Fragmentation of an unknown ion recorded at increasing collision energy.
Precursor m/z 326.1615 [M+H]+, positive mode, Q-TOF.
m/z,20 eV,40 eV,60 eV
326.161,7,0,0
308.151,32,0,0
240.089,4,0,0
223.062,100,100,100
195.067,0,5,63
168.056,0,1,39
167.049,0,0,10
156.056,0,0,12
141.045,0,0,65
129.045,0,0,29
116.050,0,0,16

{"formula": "C17H19N5O2", "smiles": "CCC(C)(O)CNC(=O)c1cnn2c(-c3cccnc3)ccnc12"}
